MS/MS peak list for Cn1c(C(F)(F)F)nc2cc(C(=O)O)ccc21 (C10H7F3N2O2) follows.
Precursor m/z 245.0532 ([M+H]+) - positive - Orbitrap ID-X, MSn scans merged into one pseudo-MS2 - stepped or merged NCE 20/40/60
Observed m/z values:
Intense [above 30% of base peak]: 245.053 [C10H8F3N2O2+]
Moderate [5-30%]: 225.047 [C10H7F2N2O2+], 199.048 [C9H6F3N2+], 181.057 [C9H7F2N2+], 159.055 [C9H7N2O+], 132.068 [C8H8N2+], 131.060 [C8H7N2+]
Faint [below 5%]: 63.023
